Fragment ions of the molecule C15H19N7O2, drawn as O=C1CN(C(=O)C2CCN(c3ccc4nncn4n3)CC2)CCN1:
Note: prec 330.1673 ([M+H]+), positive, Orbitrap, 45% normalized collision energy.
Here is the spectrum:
<peak mz="55.0543" i="3"/>
<peak mz="82.0651" i="29"/>
<peak mz="99.0553" i="2"/>
<peak mz="101.0709" i="4"/>
<peak mz="121.0509" i="16"/>
<peak mz="148.0617" i="100"/>
<peak mz="165.0543" i="5"/>
<peak mz="174.0775" i="11"/>
<peak mz="202.1087" i="70"/>
<peak mz="212.0932" i="3"/>
<peak mz="230.1038" i="21"/>
<peak mz="330.1671" i="19"/>
